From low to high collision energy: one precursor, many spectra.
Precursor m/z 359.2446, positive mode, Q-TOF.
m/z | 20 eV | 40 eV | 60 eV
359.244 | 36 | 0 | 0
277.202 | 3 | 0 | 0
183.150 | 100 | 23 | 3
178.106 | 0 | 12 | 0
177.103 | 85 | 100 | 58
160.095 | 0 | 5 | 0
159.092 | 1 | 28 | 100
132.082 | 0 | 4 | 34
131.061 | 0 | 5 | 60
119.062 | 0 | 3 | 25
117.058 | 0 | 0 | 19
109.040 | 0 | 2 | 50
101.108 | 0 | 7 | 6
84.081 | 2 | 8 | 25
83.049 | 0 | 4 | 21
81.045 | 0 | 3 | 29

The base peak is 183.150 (C10H19N2O+) when the collision energy is low and 159.092 (C10H11N2+) when it is high.
Precursor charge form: [M+H]+. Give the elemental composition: C20H30N4O2. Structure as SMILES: CC1CC1C(=O)NC1CCN(C(=O)c2c[nH]nc2C2CCCCC2)CC1.
